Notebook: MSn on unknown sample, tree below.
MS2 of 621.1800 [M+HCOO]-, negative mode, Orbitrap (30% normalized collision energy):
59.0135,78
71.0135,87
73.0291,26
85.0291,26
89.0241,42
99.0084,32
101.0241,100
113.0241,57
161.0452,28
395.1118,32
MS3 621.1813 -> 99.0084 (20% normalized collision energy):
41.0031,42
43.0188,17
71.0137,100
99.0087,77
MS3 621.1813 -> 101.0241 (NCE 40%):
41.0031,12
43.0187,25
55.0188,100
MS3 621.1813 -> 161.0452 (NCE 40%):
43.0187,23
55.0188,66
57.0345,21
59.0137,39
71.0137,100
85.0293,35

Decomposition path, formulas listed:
C29H33O15- -(C25H30O12)-> C4H3O3-
C29H33O15- -(C25H28O12)-> C4H5O3-
C29H33O15- -(C23H24O10)-> C6H9O5-
{"formula": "C28H32O13", "class": "Lignan lactones / Podophyllotoxins", "smiles": "O(C)c1c(OC)cc(C2c3cc4c(cc3C(OC3OC(CO)C(O)C(O)C3O)C3COC(=O)C23)OCO4)cc1OC", "name": "Podophyllotoxin 4-O-glucoside", "reported_from": "Sinopodophyllum hexandrum, Linum flavum, Linum catharticum, Linum cariense"}
